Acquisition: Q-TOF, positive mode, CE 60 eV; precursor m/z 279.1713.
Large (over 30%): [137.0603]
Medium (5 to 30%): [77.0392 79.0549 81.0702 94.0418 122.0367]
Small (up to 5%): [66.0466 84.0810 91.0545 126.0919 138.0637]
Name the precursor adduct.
[M+H]+
Deduce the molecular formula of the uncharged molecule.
C15H22N2O3
Best-matching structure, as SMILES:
CCc1cc(C)c(C(=O)N2CCCC(CC(N)=O)C2)o1
